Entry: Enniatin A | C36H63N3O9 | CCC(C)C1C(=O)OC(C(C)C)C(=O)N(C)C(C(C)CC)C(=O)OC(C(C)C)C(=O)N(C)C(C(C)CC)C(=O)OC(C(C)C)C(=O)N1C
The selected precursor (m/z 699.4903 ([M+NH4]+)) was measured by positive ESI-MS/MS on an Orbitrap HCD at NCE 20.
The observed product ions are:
mz, height, Ion
210.149, 100, 
228.160, 31, 
555.365, 5, 
682.466, 30, C36H64N3O9+
